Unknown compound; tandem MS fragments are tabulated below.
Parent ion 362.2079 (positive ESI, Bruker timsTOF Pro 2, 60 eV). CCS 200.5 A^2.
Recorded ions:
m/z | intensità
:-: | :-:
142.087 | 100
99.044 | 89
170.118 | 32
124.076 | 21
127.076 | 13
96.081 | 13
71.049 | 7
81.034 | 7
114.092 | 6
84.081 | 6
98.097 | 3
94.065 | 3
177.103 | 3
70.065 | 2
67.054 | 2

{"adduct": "[M+H]+", "formula": "C19H27N3O4", "smiles": "CCOC(=O)C1CCCN(CC(=O)Nc2ccc(C(=O)N(C)C)cc2)C1"}
